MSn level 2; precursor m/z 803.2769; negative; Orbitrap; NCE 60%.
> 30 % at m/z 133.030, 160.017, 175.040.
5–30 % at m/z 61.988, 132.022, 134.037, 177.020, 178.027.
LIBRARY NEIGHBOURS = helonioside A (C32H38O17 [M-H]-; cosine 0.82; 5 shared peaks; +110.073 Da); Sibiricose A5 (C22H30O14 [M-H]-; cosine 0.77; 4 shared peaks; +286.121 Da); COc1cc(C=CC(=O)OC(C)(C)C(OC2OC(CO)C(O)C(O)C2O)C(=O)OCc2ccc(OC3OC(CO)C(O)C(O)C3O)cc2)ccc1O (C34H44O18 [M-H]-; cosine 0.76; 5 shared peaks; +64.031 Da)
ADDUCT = [M+HCOO]-
FORMULA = C38H46O16
CLASS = Organooxygen compounds / Carbohydrates and carbohydrate conjugates
GROUPS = ester, lactone, alcohol, methoxy, glycoside, benzene ring, furan
SMILES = COc1cc(C=CC(=O)OC2CC(OC(C)=O)C(OC(C)=O)C3C2CCC2C(=O)OC(c4ccoc4)CC23C)ccc1OC1OC(CO)C(O)C(O)C1O
